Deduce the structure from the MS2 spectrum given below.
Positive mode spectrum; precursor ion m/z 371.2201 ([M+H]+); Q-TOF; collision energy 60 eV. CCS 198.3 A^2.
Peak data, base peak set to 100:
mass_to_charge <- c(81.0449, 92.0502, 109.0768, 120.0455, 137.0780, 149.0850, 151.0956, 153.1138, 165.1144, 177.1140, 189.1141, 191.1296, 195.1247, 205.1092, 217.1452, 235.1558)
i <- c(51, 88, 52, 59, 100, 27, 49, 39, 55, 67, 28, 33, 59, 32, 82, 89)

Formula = C19H26N6O2
Groups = amide, alcohol, aniline nitrogen, pyridine, pyrrolidine, pyrimidine
Smiles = CCN(C)c1cc(N2CC(O)CC2CNC(=O)c2ccnc(C)c2)ncn1
